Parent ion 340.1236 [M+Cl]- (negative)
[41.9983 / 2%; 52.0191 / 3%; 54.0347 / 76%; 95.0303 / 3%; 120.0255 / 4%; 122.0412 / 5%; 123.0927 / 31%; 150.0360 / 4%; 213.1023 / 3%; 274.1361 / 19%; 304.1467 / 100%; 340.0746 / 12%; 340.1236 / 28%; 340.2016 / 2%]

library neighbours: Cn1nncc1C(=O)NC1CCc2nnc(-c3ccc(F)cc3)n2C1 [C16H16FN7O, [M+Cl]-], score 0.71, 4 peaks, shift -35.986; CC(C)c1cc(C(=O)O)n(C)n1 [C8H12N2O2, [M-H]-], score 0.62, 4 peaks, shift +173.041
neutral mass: 305.1540
formula: C16H20FN3O2
diagnostic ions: 41.9983 = cyanate
smiles: CC(C)c1cc(C(=O)NC(CO)c2ccc(F)cc2)n(C)n1
instrument: Orbitrap ID-X, MSn scans merged into one pseudo-MS2
collision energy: NCE 15/20/40/60 merged
